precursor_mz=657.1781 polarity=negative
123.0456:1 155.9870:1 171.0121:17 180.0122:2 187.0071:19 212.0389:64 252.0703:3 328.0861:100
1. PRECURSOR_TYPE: [2M-H]-
2. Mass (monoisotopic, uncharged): 329.0933
3. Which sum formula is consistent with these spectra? C14H19NO6S
4. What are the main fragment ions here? 328.0861 C14H18NO6S-; 212.0389 C9H10NO3S-; 187.0071 C7H7O4S-; 171.0121 C7H7O3S-
5. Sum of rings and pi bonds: 6
6. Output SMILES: COc1ccccc1S(=O)(=O)N1CC(C)(C)OCC1C(=O)O
7. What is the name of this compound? 4-(2-methoxybenzenesulfonyl)-6,6-dimethylmorpholine-3-carboxylic acid
8. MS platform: Bruker timsTOF Pro 2
9. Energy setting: 40 eV
10. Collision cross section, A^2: 234.4
